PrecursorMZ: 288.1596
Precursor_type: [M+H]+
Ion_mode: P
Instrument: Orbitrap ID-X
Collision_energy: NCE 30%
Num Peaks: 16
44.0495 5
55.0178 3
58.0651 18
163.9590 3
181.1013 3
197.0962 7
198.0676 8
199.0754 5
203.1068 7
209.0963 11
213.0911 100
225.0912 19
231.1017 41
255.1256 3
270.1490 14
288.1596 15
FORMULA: C17H21NO3
FRAGMENTS: 231.1017 C14H15O3+; 225.0912 C15H13O2+; 213.0911 C14H13O2+
NP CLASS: Alkaloids; Tyrosine alkaloids; Amarylidaceae alkaloids
NAME: galanthamine
SMILES: COc1ccc2c3c1OC1CC(O)C=CC31CCN(C)C2
